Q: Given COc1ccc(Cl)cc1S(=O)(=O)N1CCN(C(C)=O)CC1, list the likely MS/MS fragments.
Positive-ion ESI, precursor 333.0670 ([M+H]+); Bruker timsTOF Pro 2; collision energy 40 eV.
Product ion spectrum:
(85.076) 1.000 = C4H9N2+, (86.084) 0.308 = C4H10N2+, (291.057) 0.117 = C11H16ClN2O3S+, (111.000) 0.114 = C6H4Cl+, (113.016) 0.066 = C6H6Cl+, (68.049) 0.060 = C4H6N+, (77.039) 0.056 = C6H5+, (204.972) 0.040 = C7H6ClO3S+, (83.060) 0.032 = C4H7N2+, (149.039) 0.032, (157.005) 0.024.
Ion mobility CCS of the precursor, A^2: 172.2
